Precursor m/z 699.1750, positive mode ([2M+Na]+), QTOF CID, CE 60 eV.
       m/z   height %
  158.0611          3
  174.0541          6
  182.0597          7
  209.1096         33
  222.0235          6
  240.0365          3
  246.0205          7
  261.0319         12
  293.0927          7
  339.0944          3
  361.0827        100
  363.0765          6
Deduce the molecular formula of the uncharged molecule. C15H18N2O5S. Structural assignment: COc1ccc(S(=O)(=O)NC(C(=O)O)C(C)C)c2ncccc12.
